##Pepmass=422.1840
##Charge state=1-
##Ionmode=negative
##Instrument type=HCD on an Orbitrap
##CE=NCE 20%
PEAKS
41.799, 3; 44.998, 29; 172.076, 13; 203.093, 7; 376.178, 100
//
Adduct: [M+HCOO]-
Candidate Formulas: C16H26F3N5S (-0.8 ppm), C15H29Cl2N7 (-0.9 ppm), C21H23N5O2 (+1.6 ppm), C21H31NOS2 (+2.9 ppm), C11H29FN5O6P (+4.9 ppm); 30 CHNOPSFCl formulas within 5 ppm
Formula: C21H23N5O2
Groups: amide; lactam; benzene ring; pyridine; pyrazole
Smiles: Cc1nc2c(cc1C(=O)NC(C)c1ccc3c(c1)CCC(=O)N3)c(C)nn2C
